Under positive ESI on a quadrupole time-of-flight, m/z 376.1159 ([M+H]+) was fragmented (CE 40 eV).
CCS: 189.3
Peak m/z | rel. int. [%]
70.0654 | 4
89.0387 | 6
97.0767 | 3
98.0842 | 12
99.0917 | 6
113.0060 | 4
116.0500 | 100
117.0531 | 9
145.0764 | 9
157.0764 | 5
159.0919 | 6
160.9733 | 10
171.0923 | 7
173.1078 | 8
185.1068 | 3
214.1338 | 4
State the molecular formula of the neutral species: C18H21N3O2S2
Which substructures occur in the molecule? tertiary amine; nitrile; sulfonamide; benzene ring; thiophene
Resolved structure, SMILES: Cc1ccc(S(=O)(=O)N2CCCN(Cc3ccc(C#N)cc3)CC2)s1
